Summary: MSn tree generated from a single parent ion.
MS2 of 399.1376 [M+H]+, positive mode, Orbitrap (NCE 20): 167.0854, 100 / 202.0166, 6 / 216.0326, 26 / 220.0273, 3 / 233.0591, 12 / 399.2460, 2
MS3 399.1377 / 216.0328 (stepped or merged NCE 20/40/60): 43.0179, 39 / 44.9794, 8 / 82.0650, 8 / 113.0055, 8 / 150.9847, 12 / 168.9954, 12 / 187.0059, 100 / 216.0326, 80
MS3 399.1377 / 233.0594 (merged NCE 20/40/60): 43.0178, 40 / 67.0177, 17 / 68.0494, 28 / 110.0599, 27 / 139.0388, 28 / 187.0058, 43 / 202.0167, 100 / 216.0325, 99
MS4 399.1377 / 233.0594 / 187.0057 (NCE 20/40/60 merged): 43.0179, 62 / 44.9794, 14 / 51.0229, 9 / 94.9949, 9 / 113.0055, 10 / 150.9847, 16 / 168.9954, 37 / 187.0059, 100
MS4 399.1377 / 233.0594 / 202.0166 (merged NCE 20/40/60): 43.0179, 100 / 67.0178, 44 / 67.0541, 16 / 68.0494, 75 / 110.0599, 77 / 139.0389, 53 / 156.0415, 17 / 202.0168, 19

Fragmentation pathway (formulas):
C21H23N2O4S+, minus C13H13N gives C8H10NO4S+
C21H23N2O4S+, minus C13H10 gives C8H13N2O4S+, minus CH6N2 gives C7H7O4S+
C21H23N2O4S+, minus C13H10 gives C8H13N2O4S+, minus CH5N gives C7H8NO4S+
Anyone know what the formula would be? C21H22N2O4S
Proposed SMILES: Cc1oc(C)c(S(N)(=O)=O)c1C(=O)N(C)Cc1ccccc1-c1ccccc1
